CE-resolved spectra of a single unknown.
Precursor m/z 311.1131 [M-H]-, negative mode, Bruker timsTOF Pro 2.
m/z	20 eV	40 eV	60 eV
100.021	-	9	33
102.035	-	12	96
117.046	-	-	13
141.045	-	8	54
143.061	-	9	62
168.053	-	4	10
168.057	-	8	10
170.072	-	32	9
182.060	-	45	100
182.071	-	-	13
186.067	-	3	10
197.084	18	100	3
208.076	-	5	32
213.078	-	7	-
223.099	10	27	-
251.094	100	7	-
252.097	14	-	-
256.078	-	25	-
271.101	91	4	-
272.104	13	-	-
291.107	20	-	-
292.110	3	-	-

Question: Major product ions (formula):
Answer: 291.107 C14H13F2N4O-; 271.101 C14H12FN4O-; 256.078 C13H9FN4O-; 251.094 C14H11N4O-; 223.099 C13H11N4-; 197.084 C11H9N4-; 170.072 C10H8N3-
Question: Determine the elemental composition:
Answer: C14H15F3N4O
Question: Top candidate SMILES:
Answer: Cn1cc(Nc2cccc(NC(=O)CCC(F)(F)F)c2)cn1
